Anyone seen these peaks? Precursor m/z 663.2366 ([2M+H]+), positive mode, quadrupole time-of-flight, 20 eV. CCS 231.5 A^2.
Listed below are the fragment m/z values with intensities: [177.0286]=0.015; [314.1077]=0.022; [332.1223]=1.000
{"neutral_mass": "331.1144", "formula": "C14H16F3N3O3", "precursor_ion": "C28H33F6N6O6+", "rdbe": "7"}
